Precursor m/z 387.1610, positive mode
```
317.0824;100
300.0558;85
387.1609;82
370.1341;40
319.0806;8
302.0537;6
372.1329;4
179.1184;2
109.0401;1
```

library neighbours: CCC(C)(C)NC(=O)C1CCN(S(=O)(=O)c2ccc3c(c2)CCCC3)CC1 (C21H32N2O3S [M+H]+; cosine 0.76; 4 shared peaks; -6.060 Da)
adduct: [M+H]+
formula: C18H22N6O2S
neutral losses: H3N (ammonia) to 370.1341
groups: amide, pyrazole, thiazole
smiles: CCC(CC)n1nc(C)cc1C(=O)Nc1nc(-c2c[nH]c(C(N)=O)c2)cs1
instrument: Bruker timsTOF Pro 2
collision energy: 20 eV
ccs: 203.6
